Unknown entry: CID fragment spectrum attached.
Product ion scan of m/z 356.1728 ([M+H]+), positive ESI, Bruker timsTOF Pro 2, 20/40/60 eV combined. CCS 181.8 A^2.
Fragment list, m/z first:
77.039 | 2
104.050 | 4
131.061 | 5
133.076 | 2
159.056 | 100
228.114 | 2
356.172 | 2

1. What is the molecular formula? C18H21N5O3
2. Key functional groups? amide, pyridine, pyrazole
3. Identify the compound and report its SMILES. CCn1cc(OC2COCC2NC(=O)c2cnn3ccc(C)cc23)cn1
